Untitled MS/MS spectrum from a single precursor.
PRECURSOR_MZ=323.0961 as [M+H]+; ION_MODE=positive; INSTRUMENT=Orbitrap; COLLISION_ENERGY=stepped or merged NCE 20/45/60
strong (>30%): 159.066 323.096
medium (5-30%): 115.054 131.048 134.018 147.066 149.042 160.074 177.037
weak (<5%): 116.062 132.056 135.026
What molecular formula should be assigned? C17H14N4OS. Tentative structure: n1cnc(NCC(c2ccsc2)c2ccco2)c2cccnc12.
